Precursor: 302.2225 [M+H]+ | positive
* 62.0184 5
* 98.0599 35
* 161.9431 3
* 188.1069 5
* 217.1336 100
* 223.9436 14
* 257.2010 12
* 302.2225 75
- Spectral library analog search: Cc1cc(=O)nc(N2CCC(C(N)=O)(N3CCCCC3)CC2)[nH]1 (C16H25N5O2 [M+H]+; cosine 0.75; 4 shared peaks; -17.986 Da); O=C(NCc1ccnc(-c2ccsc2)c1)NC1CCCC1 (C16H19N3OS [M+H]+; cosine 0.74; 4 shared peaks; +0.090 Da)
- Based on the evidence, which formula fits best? C18H27N3O
- Fragment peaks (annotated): 257.2010 C17H25N2+; 217.1336 C13H17N2O+; 188.1069 C12H14NO+; 98.0599 C5H8NO+
- Neutral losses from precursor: CH3NO (formamide (or NH3 + CO)) to 257.2010, C5H11N (piperidine) to 217.1336
- Predicted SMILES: NC(=O)C1(N2CCCCC2)CCN(Cc2ccccc2)CC1
- Which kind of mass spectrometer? Orbitrap ID-X
- Energy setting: NCE 20
